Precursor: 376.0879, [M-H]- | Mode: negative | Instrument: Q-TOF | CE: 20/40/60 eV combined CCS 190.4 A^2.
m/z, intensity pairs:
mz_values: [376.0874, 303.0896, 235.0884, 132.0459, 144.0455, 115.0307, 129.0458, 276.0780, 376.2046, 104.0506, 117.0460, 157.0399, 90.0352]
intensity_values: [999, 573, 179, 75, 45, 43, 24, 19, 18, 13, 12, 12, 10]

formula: C19H15N5O2S
name: 6-cyclopropyl-N-(5-methyl-1,3,4-thiadiazol-2-yl)-3-phenyl-[1,2]oxazolo[5,4-b]pyridine-4-carboxamide
smiles: Cc1nnc(NC(=O)c2cc(C3CC3)nc3onc(-c4ccccc4)c23)s1
